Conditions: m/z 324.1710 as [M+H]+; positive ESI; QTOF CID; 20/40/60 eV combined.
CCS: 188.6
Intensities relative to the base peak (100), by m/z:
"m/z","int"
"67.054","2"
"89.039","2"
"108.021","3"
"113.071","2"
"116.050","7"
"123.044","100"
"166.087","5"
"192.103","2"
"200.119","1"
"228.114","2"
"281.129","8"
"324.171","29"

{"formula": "C19H21N3O2", "smiles": "CCc1ccc(C(=O)N2CCN(Cc3ccc(C#N)cc3)CC2)o1"}
